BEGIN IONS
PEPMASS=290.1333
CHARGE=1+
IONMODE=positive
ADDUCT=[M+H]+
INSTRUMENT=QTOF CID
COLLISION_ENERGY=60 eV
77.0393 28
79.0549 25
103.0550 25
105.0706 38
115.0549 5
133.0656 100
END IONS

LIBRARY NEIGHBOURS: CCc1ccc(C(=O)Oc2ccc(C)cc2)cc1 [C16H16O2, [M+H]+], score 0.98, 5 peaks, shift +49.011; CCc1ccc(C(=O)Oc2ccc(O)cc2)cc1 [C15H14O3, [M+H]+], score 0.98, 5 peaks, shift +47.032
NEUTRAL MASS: 289.1249
CANDIDATE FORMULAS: C20H16FN (-2.3 ppm), C14H24ClNOS (-2.4 ppm), C7H21ClFN7S (+3.0 ppm), C15H19N3OS (+3.9 ppm), C10H19F4N3S (+8.4 ppm); 27 CHNOPSFCl formulas within 10 ppm
FORMULA: C15H19N3OS
PRECURSOR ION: C15H20N3OS+
FRAGMENTS: 133.0656 C9H9O+; 105.0706 C8H9+; 103.0550 C8H7+; 79.0549 C6H7+; 77.0393 C6H5+
RDBE: 8
NAME: 5-butyl-N-[(2,3-dihydro-1-benzofuran-5-yl)methyl]-1,3,4-thiadiazol-2-amine
SMILES: CCCCc1nnc(NCc2ccc3c(c2)CCO3)s1
